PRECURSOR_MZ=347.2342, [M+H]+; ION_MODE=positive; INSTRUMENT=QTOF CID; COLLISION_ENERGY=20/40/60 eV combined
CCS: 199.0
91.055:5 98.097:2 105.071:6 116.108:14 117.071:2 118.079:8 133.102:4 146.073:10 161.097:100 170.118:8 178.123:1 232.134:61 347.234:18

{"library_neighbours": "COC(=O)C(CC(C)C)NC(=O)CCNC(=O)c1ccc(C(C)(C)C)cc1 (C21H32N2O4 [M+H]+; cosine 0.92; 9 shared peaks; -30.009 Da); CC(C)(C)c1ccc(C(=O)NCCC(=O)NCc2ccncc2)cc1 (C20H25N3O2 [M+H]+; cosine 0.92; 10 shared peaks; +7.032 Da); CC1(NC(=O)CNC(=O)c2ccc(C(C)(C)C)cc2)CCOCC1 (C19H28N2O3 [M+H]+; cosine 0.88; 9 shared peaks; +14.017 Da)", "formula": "C20H30N2O3", "fragments": "232.134 C14H18NO2+; 170.118 C9H16NO2+; 161.097 C11H13O+; 146.073 C10H10O+; 116.108 C6H14NO+", "smiles": "c1cc(C(=O)NCCC(=O)N2CC(C)OC(C)C2)ccc1C(C)(C)C"}
